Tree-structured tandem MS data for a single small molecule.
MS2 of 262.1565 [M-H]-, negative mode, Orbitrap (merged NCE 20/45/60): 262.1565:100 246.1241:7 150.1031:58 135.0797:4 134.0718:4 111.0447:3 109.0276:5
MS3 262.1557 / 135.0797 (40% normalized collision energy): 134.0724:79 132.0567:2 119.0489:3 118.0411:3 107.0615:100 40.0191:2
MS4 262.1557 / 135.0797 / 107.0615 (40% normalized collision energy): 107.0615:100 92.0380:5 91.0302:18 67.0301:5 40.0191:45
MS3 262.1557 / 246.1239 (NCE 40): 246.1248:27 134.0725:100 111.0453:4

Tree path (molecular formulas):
C14H20N3O2-, minus C7H11O2 gives C7H9N3-, minus CH2N gives C6H7N2-
C14H20N3O2-, minus CH4 gives C13H16N3O2-
Question: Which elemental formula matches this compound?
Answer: C14H21N3O2
Question: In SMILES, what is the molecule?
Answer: CC(C)(C)c1ncc(NC(=O)C2CCOCC2)cn1
